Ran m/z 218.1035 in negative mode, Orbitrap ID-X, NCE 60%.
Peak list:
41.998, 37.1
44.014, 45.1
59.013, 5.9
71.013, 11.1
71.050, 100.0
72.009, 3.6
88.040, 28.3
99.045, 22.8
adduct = [M-H]-
diagnostic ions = 59.013 = acetate or sugar cross-ring ion; 41.998 = cyanate
formula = C9H17NO5
rdbe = 2
class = Alcohols and polyols
np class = Amino acids and Peptides > Small peptides
smiles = CC(C)(CO)C(O)C(=O)NCCC(=O)O
name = pantothenic acid
reported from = Caenorhabditis elegans
